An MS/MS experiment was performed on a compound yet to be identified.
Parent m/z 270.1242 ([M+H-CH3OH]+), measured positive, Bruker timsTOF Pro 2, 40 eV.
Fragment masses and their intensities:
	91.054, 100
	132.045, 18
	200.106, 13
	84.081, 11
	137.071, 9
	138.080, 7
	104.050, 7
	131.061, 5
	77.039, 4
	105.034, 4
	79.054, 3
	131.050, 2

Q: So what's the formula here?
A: C16H19N3O3
Q: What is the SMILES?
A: COC(C(=O)N1CCCCC1c1ncon1)c1ccccc1
